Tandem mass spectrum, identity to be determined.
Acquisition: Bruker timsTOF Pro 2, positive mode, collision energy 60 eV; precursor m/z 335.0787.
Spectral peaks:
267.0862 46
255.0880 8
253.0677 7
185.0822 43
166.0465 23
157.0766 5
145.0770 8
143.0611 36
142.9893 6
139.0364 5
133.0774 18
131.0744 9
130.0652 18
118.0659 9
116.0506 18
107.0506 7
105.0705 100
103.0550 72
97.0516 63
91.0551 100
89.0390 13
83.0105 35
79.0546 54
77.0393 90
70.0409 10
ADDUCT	[M+H]+
NEUTRAL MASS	334.0711
PRECURSOR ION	C12H14F3N4O2S+
FRAGMENTS	89.0390 C7H5+, 83.0105 C2H2F3+, 70.0409 C2H4N3+
FORMULA	C12H13F3N4O2S
RDBE	7
GROUPS	aniline nitrogen; sulfonamide; benzene ring; trifluoromethyl
SMILES	Cc1ccc(C)c(S(=O)(=O)Nc2ncn(CC(F)(F)F)n2)c1
NAME	2,5-dimethyl-N-[1-(2,2,2-trifluoroethyl)-1H-1,2,4-triazol-3-yl]benzene-1-sulfonamide
